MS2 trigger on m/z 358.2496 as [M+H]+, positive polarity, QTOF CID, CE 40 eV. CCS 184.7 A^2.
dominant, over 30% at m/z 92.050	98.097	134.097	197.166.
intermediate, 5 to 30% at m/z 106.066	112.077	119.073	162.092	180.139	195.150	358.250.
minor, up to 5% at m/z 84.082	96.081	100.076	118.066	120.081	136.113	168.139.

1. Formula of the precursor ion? C21H32N3O2+
2. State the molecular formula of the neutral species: C21H31N3O2
3. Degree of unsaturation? 8
4. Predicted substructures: amide; lactam; pyridine; piperidine
5. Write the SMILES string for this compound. CC(C)C(C(=O)N1CCC(CN2CCCCC2=O)CC1)c1cccnc1
6. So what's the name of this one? 1-({1-[3-methyl-2-(pyridin-3-yl)butanoyl]piperidin-4-yl}methyl)piperidin-2-one
